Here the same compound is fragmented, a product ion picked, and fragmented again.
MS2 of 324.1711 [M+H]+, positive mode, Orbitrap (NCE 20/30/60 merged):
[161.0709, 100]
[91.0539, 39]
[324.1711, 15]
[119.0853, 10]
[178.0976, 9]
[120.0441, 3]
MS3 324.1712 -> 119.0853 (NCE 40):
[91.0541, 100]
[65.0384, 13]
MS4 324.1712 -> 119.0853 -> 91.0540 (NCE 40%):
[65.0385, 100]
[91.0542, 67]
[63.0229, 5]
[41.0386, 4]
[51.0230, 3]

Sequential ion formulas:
C19H22N3O2+ -(C10H11N3O2)-> C9H11+ -(C2H4)-> C7H7+
Question: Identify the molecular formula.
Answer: C19H21N3O2
Question: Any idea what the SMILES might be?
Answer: CCC(C(=O)NCc1cc(-c2ccco2)n(C)n1)c1ccccc1
